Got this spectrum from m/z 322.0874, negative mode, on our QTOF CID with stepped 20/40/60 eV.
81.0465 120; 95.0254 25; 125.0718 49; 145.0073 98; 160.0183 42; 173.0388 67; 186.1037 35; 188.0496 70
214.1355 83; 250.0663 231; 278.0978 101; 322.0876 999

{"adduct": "[M-H]-", "candidate_formulas": "C14H17N3O4S (+2.2 ppm), C9H18ClN7O2S (+4.8 ppm), C9H15F2N7O2S (-9.0 ppm); 65 CHNOPSFCl formulas within 10 ppm", "formula": "C14H17N3O4S", "smiles": "CCn1cc(S(=O)(=O)NCc2ccc(C(=O)O)cc2)nc1C"}
